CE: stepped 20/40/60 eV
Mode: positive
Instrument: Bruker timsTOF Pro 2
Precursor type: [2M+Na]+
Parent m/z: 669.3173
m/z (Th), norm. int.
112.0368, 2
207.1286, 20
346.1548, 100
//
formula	C16H22FN3O3
fragments	207.1286 C12H16FN2+
smiles	CC(NC(=O)C(C)N1CCN(c2ccc(F)cc2)CC1)C(=O)O
